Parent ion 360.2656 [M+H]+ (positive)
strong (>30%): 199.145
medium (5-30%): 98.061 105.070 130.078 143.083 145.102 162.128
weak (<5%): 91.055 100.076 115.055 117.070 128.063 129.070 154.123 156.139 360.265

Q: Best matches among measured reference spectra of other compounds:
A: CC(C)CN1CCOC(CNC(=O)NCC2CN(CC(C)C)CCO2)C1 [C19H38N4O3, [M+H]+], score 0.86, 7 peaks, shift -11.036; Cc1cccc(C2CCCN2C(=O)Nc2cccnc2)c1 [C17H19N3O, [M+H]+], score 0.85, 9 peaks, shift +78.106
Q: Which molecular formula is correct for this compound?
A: C21H33N3O2
Q: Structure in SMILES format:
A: Cc1ccc(CC2CN(C(=O)NCC3CN(CC(C)C)CCO3)C2)cc1
Q: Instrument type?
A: Bruker timsTOF Pro 2
Q: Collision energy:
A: stepped 20/40/60 eV
Q: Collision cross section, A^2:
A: 199.7
